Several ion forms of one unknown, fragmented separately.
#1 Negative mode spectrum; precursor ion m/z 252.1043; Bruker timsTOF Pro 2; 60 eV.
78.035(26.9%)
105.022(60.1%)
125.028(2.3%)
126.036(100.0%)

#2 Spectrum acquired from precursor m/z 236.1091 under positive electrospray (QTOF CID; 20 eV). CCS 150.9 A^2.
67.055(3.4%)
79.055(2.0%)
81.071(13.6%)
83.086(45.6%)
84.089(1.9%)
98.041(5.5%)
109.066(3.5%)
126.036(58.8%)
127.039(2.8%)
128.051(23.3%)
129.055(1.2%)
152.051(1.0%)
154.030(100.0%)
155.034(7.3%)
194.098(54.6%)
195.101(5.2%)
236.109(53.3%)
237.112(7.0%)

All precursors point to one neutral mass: 253.1116 from 252.1043 as [M-H]-; 253.1124 from 236.1091 as [M+H-H2O]+.
1. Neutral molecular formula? C13H16FNO3
2. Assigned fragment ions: from the [M+H-H2O]+ precursor, 194.098 C11H13FNO+; 154.030 C7H5FNO2+; 128.051 C6H7FNO+; 126.036 C6H5FNO+; 83.086 C6H11+
3. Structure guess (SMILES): C1CCC(O)(CC(=O)Nc2c(O)cccc2F)C1
